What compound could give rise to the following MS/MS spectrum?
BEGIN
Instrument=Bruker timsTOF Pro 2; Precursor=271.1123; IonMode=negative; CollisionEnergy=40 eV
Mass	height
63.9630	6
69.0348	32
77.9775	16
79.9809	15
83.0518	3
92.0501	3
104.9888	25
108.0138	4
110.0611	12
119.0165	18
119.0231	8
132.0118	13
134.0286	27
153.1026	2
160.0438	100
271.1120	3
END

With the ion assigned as [M-H]-, the free molecule has mass 271.1123 + 1.0073 = 272.1196.
The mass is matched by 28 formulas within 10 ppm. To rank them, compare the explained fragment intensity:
C12H20N2O3S +0.4 ppm, 96%
C9H21FN2O4S -3.8 ppm, 93%
C8H19F2N4O2P -6.6 ppm, 79%
C10H14F2N6O -0.5 ppm, 77%
C13H21O4P +6.7 ppm, 72%
C12H20N2O3S is favoured by the fragmentation data (+0.4 ppm; RDBE 4).
Peak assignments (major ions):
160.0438 C6H10NO2S-, loss of C6H9NO
134.0286 C4H8NO2S-, loss of C8H11NO
132.0118 C4H6NO2S-, loss of C8H13NO
119.0165 C4H7O2S-, loss of C8H12N2O
104.9888 C2H3NO2S-, loss of C10H16NO
79.9809 H2NO2S-, loss of C12H17NO
77.9775 CH2O2S-, loss of C11H17N2O
Parts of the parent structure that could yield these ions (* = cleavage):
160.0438 *C(C)NS(=O)(=O)C1CCC1
134.0286 *NS(=O)(=O)C1CCC1
132.0118 *NS(=O)(=O)C1CCC1
119.0165 *S(=O)(=O)C1CCC1
Annotation: Cc1noc(C)c1CC(C)NS(=O)(=O)C1CCC1, C12H20N2O3S
